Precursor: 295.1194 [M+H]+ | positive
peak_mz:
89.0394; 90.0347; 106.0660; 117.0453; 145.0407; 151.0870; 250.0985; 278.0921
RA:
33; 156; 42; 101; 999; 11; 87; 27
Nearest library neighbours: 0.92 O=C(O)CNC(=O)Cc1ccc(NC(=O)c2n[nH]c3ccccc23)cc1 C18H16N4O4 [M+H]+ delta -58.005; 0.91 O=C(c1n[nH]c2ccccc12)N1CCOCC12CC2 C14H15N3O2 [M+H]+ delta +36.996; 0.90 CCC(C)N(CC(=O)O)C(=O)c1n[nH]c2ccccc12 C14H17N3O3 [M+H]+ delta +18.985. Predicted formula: C16H14N4O2. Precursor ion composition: C16H15N4O2+. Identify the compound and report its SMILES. NC(=O)Cc1ccc(NC(=O)c2n[nH]c3ccccc23)cc1. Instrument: Bruker timsTOF Pro 2. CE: stepped 20/40/60 eV. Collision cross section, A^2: 163.7.
